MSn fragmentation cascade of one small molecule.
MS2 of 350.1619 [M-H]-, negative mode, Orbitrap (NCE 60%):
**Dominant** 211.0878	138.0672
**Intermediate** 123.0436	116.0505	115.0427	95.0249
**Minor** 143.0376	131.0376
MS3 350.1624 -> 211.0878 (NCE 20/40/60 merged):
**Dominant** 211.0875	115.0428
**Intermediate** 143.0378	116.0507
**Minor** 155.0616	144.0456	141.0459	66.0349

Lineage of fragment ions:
C19H20N5O2- -(C6H9N3O)-> C13H11N2O-
Formula	C19H21N5O2
Smiles	c12cc[nH]c1ccc(C(=O)N1CCC(Oc3cncc(N(C)C)n3)C1)c2
